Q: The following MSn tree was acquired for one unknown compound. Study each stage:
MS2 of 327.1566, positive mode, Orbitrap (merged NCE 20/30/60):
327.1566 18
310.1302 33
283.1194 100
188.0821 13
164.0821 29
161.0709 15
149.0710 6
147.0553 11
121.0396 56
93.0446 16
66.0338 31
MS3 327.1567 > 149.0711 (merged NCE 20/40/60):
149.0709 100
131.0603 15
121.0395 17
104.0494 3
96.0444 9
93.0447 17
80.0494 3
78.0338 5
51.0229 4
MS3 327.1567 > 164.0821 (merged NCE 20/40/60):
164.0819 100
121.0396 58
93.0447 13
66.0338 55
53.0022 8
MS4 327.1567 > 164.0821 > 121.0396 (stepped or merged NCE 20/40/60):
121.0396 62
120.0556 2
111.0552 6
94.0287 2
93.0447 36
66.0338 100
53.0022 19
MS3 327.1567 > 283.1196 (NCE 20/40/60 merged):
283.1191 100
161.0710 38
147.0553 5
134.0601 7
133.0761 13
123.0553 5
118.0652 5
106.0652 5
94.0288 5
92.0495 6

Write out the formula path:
C16H19N6O2+ -(C8H10N4O)-> C8H9N2O+
C16H19N6O2+ -(C8H9N3O)-> C8H10N3O+ -(C2H5N)-> C6H5N2O+
C16H19N6O2+ -(CH4N2)-> C15H15N4O2+
adduct	[M+H]+
formula	C16H18N6O2
smiles	Cc1ncncc1C(=O)N1CCN(c2ncccc2C(N)=O)CC1
